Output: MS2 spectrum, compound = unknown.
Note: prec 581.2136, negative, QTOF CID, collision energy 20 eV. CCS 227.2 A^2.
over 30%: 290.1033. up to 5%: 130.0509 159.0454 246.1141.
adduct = [2M-H]-
formula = C15H17NO5
smiles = O=C(O)C1COCCN1C(=O)C1COc2ccccc2C1
